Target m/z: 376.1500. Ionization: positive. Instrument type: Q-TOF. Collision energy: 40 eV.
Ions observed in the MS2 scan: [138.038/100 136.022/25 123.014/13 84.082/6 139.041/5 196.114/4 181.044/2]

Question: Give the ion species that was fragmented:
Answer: [M+H]+
Question: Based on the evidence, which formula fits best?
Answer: C19H22FN3O2S
Question: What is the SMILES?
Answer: O=C(NC(c1nccs1)C1CC1)N1CCC(Oc2ccc(F)cc2)CC1
